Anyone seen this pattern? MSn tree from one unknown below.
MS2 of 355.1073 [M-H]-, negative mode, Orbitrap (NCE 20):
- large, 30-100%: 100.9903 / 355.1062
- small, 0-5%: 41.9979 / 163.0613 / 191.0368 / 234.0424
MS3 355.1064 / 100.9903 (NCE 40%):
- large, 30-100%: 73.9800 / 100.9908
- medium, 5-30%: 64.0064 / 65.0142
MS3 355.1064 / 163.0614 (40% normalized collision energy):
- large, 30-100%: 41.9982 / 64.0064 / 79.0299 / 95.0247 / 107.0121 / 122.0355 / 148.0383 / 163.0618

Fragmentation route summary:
C17H16ClN6O-, minus C14H14N4O gives C3H2ClN2-
C17H16ClN6O-, minus C10H9ClN2 gives C7H7N4O-
Which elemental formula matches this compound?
C17H17ClN6O
Which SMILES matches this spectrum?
Cc1nn(C)cc1C=NNC(=O)c1ccc(Cn2cc(Cl)cn2)cc1
